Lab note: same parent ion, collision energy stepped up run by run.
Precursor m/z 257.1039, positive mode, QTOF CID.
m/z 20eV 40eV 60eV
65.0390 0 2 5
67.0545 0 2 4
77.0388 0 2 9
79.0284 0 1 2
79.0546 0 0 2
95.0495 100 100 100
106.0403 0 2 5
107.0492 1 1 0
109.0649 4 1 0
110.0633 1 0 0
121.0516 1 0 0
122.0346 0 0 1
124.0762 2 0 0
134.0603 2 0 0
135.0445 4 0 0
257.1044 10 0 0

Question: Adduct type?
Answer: [M+H]+
Question: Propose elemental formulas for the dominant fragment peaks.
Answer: 95.0495 C6H7O+
Question: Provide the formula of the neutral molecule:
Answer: C13H12N4O2
Question: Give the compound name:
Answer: 2-{5-[2-(5-methylfuran-2-yl)ethyl]-1,2,4-oxadiazol-3-yl}pyrazine
Question: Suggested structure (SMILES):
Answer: c1nccnc1-c1noc(CCc2ccc(C)o2)n1
